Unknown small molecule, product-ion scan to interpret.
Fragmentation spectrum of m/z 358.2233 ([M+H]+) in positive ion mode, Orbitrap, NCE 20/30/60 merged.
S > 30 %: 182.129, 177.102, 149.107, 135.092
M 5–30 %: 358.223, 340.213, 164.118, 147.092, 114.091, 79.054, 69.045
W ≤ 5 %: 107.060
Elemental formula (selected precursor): C19H28N5O2+. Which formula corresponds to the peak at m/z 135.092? C8H11N2+. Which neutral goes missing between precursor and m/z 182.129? C10H12N2O. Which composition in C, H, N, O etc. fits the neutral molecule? C19H27N5O2. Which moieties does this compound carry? amide, alcohol, pyrazole. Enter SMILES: O=C(CCc1n[nH]c2c1CCCC2)NC1CC(Cn2cccn2)CC1O.
